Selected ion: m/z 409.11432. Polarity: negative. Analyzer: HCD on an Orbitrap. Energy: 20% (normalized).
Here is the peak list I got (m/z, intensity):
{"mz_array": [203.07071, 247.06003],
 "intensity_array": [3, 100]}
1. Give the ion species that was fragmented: [M-H]-
2. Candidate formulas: C19H22O10 (+0.7 ppm), C17H24F2O7S (+1.3 ppm), C16H23FO11 (-2.1 ppm), C20H18N4O6 (-2.5 ppm), C11H25F2N4O6PS (+3.8 ppm); 105 CHNOPSFCl formulas within 5 ppm
3. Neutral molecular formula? C19H22O10
4. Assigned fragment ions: 247.06003 C13H11O5-; 203.07071 C12H11O3-
5. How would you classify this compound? Organooxygen compounds / Carbohydrates and carbohydrate conjugates
6. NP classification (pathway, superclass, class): Polyketides; Cyclic polyketides
7. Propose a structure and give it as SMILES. c1(C)cc(O)cc(OC2OC(CO)C(O)C(O)C2O)c1-c1cc(OC)cc(=O)o1
8. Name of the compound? Aloenin
9. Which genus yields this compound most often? Aloe
